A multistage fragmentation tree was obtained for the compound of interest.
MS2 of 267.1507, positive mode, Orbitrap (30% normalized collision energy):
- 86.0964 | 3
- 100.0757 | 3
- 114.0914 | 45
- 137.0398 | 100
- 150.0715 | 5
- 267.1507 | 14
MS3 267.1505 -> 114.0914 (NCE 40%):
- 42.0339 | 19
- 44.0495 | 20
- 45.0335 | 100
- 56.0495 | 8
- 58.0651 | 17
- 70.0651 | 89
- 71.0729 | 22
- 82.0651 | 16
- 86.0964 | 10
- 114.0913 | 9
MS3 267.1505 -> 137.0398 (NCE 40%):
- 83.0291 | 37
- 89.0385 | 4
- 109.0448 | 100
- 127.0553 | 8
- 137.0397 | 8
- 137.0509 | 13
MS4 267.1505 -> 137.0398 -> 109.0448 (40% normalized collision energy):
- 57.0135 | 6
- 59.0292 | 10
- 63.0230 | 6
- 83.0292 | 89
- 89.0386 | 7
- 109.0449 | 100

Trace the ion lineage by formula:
C14H20FN2O2+ -(C8H8FNO)-> C6H12NO+
C14H20FN2O2+ -(C6H14N2O)-> C8H6FO+ -(CO)-> C7H6F+
Q: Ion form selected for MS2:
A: [M+H]+
Q: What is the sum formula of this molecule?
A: C14H19FN2O2
Q: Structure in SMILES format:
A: Cc1cc(C(=O)NCC2CN(C)CCO2)ccc1F
